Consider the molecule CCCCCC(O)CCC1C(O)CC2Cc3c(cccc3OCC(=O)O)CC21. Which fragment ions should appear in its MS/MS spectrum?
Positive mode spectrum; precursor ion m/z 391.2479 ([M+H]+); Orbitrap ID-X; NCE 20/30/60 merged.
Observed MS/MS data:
tall (>30%) | 67.0542 [C5H7+] 81.0698 [C6H9+] 95.0855 [C7H11+] 145.0649 [C10H9O+] 151.1484 [C11H19+] 157.0650 [C11H9O+] 169.0651 [C12H9O+] 197.0965 [C14H13O+] 203.0709 [C12H11O3+] 215.0709 [C13H11O3+] 243.1022 [C15H15O3+] 355.2272 [C23H31O3+]
